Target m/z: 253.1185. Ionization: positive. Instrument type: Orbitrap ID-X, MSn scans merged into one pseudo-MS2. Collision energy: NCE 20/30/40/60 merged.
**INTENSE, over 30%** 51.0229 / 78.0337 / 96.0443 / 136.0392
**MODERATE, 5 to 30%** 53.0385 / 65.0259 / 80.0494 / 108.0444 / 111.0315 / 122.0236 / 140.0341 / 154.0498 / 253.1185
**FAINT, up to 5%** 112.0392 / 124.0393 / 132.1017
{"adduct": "[M+H]+", "formula": "C12H16N2O4", "smiles": "CCCN(CC(=O)O)C(=O)c1cccnc1OC"}
